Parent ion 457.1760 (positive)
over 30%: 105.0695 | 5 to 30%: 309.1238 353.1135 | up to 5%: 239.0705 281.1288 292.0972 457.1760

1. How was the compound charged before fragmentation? [M+H]+
2. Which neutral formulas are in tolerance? C20H29F4O5P (-0.3 ppm), C27H24N2O5 (+0.4 ppm), C21H35Cl2FO3S (+4.2 ppm); 127 CHNOPSFCl formulas within 5 ppm
3. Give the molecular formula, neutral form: C27H24N2O5
4. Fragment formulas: 353.1135 C19H17N2O5+; 309.1238 C18H17N2O3+; 105.0695 C8H9+
5. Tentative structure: Cc1noc(-c2ccc(-c3ccc(CC(=O)O)cc3)cc2)c1NC(=O)OC(C)c1ccccc1
6. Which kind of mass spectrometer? Orbitrap ID-X
7. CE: NCE 15
